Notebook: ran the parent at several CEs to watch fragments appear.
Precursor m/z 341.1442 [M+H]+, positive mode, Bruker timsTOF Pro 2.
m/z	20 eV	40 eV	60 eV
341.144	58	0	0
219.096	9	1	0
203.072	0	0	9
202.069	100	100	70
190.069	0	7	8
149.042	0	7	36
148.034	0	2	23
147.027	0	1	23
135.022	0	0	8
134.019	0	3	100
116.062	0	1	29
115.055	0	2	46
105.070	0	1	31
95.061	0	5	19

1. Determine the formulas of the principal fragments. 202.069 C12H12NS+, 95.061 C5H7N2+
2. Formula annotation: C18H20N4OS
3. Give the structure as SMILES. Cc1ccn(CC(=O)NCCc2nc(-c3ccccc3)c(C)s2)n1
